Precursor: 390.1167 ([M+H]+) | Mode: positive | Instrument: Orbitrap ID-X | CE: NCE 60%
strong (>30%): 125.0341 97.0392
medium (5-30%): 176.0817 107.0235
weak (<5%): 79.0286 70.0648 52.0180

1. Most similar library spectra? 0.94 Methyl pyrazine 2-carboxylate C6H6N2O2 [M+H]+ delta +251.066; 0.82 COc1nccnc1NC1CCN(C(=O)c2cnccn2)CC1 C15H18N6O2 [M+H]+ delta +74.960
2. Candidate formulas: C18H22F3NOS2 (-0.2 ppm), C18H14F3N5O2 (-1.4 ppm), C13H24ClNO10 (+1.4 ppm), C11H23N3O10S (-2.5 ppm); 73 CHNOPSFCl formulas within 5 ppm
3. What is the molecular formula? C18H14F3N5O2
4. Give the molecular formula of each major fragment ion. 176.0817 C9H10N3O+; 107.0235 C5H3N2O+; 97.0392 C4H5N2O+; 79.0286 C4H3N2+; 52.0180 C3H2N+
5. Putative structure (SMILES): O=C(c1cnccn1)N1CCCC1c1nc(-c2cccc(C(F)(F)F)c2)no1
6. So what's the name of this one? 2-(2-{3-[3-(TRIFLUOROMETHYL)PHENYL]-1,2,4-OXADIAZOL-5-YL}PYRROLIDINE-1-CARBONYL)PYRAZINE
